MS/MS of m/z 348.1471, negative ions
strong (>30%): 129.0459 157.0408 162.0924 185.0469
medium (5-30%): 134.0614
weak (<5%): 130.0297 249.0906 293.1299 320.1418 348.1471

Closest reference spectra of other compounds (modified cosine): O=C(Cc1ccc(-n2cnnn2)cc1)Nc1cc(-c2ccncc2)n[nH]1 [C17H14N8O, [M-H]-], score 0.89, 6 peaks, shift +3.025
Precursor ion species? [M-H]-
State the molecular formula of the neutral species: C19H19N5O2
Main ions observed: 185.0469 C9H5N4O-; 162.0924 C10H12NO-; 134.0614 C8H8NO-
Putative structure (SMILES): O=C(Cc1ccc(-n2cnnn2)cc1)N(c1ccccc1)C1CCOC1
Name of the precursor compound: N-(oxolan-3-yl)-N-phenyl-2-[4-(1H-1,2,3,4-tetrazol-1-yl)phenyl]acetamide
Instrument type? Bruker timsTOF Pro 2
CE: 20 eV
CCS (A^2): 190.3
